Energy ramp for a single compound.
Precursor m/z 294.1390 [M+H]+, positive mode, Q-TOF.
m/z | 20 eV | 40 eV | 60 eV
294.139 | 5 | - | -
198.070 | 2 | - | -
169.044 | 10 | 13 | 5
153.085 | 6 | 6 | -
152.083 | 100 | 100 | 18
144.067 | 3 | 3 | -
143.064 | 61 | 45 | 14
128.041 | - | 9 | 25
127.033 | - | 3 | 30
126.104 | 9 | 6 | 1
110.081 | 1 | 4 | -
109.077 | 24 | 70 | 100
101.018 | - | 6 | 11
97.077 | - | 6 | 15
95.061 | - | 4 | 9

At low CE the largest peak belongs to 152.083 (C7H10N3O+); by high CE, 109.077 (C6H9N2+) is largest.
FRAGMENTS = 169.044 C7H9N2OS+; 152.083 C7H10N3O+; 143.064 C6H11N2S+; 128.041 C5H8N2S+; 127.033 C5H7N2S+; 109.077 C6H9N2+; 101.018 C3H5N2S+; 97.077 C5H9N2+
FORMULA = C13H19N5OS
SMILES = c1nc(NC(=O)NCc2cc(C)nn2C)sc1C(C)C
